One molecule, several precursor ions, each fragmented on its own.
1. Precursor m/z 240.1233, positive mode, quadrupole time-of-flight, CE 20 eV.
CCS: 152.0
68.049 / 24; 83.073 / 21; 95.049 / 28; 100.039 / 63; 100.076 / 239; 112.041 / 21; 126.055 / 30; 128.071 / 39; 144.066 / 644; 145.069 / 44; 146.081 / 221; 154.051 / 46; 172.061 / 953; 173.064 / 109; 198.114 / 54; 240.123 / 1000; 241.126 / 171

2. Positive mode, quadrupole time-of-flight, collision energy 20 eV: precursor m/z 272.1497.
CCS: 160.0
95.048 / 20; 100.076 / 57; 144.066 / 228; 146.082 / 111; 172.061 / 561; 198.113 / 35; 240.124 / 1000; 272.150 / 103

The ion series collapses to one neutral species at 271.1422 from 240.1233 as [M+H-CH3OH]+; 271.1424 from 272.1497 as [M+H]+.
Formula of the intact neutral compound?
C13H21NO5
For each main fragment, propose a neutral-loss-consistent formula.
from the [M+H-CH3OH]+ precursor, 172.061 C7H10NO4+; 146.081 C6H12NO3+; 144.066 C6H10NO3+; 100.076 C5H10NO+; 100.039 C4H6NO2+
Compound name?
3-methoxy-1-[2-(1-methoxycyclobutyl)acetyl]pyrrolidine-3-carboxylic acid
Annotation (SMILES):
COC1(CC(=O)N2CCC(OC)(C(=O)O)C2)CCC1
